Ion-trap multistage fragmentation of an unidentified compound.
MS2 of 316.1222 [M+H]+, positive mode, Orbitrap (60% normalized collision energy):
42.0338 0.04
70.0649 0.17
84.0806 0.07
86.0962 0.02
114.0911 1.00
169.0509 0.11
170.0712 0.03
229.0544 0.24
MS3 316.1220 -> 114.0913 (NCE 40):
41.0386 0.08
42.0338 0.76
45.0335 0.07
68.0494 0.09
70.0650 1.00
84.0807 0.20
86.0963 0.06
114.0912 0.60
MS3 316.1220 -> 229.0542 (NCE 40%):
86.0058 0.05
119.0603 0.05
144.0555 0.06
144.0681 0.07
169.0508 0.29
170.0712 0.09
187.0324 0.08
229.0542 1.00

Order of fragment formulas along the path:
C15H18N5OS+ -(C9H6N4S)-> C6H12NO+
C15H18N5OS+ -(C4H9NO)-> C11H9N4S+
1. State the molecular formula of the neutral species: C15H17N5OS
2. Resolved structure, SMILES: c1ccc2c(c1)[nH]c1nc(SCCN3CCOCC3)nnc12
